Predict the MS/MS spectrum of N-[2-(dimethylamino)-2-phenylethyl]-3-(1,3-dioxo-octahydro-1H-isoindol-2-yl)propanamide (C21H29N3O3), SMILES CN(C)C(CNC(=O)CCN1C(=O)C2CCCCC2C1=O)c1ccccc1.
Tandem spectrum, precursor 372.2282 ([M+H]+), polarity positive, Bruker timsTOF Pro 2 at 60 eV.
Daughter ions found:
81.070 : 48; 95.049 : 41; 95.086 : 26; 103.055 : 24; 110.097 : 27; 120.081 : 30; 154.087 : 83; 166.087 : 100
